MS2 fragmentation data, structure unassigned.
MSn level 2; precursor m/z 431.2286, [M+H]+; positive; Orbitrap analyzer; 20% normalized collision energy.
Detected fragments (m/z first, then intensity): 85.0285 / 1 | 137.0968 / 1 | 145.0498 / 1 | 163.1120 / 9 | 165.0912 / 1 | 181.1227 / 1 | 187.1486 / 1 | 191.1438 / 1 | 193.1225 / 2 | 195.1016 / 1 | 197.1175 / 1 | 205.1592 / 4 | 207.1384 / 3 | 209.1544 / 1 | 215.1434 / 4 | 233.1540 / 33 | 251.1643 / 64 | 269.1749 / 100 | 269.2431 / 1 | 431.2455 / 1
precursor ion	C21H35O9+
formula	C21H34O9
rdbe	5
class	Prenol lipids / Terpene glycosides
groups	ketone, alcohol, glycoside
smiles	CC1=C2CC(O)(C(C)(C)O)C(OC3OC(CO)C(O)C(O)C3O)CC(C)C2CC1=O
reported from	Gardenia jasminoides
